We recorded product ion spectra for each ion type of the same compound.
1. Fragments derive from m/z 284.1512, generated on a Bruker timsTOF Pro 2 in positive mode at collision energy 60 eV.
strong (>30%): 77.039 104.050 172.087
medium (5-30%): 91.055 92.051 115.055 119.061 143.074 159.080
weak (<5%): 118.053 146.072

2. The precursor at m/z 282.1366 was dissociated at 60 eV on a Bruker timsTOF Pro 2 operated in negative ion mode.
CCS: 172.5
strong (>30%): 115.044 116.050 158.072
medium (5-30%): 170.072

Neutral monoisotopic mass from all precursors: 283.1439 from 284.1512 as [M+H]+; 283.1439 from 282.1366 as [M-H]-.
Formula: C15H17N5O
Fragments: from the [M+H]+ precursor, 172.087 C10H10N3+, 119.061 C7H7N2+, 92.051 C6H6N+, 77.039 C6H5+
Smiles: n1c(-c2ccccc2)n[nH]c1CCNC(=O)C(C)(C)C#N
Name: 2-cyano-2,2-dimethyl-N-[2-(3-phenyl-1H-1,2,4-triazol-5-yl)ethyl]acetamide
